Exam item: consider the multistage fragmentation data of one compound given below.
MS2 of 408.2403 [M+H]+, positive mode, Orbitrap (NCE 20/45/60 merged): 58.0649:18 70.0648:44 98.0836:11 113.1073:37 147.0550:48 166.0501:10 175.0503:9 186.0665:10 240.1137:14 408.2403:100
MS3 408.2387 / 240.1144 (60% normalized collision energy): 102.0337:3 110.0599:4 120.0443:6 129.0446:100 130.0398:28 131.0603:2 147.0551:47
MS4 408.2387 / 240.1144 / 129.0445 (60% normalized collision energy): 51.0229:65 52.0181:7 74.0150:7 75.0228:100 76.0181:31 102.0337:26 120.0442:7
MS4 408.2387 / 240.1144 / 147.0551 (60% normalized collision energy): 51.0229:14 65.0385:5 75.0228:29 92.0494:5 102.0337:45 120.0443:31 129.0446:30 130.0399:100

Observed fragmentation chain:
C23H30N5O2+, minus C9H16N2O gives C14H14N3O+, minus C6H9NO gives C8H5N2+
Q: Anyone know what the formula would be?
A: C23H29N5O2
Q: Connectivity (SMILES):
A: CN1CCN(CC#CCOC2CCN(C(=O)c3cnc4ccccc4n3)CC2)CC1
